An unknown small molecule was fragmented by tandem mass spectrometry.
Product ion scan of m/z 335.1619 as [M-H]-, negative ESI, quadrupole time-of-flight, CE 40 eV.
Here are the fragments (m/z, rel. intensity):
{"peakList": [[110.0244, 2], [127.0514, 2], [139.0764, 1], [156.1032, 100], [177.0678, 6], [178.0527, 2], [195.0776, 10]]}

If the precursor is [M-H]-, then M = 335.1619 + 1.0073 = 336.1692 Da.
formula_candidates=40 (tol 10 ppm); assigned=C17H24N2O5; error=+1.9 ppm; rdbe=7
Key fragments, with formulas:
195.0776 C9H11N2O3-, loss of C8H12O2
177.0678 C9H9N2O2-, loss of C8H14O3
156.1032 C8H14NO2-, loss of C9H9NO3
Answer: C17H24N2O5, O=C(CCCNC(=O)c1ccco1)NC1CCCCCC1C(=O)O
